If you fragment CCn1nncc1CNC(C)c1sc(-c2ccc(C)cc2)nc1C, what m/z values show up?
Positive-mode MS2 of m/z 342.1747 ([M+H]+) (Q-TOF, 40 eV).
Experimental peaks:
216.0852|21%  190.0694|100%  118.0663|6%
CCS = 179.7
